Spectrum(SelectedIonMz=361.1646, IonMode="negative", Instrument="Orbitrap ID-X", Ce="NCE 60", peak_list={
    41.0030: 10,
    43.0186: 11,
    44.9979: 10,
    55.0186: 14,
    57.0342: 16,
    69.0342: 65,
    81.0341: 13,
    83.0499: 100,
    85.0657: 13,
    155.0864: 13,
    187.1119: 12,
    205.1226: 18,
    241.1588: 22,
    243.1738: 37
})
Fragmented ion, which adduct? [M-H]-
Neutral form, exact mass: 362.1729
Elemental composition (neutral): C20H26O6
What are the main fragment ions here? 243.1738 C17H23O-, 241.1588 C17H21O-, 205.1226 C13H17O2-, 83.0499 C5H7O-, 81.0341 C5H5O-, 69.0342 C4H5O-, 57.0342 C3H5O-, 55.0186 C3H3O-
Contained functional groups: lactone; alcohol
Report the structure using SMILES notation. OC1C=C2C(=O)OCC23CCC(C)C(C)(CCC2=CC(O)OC2=O)C3C1
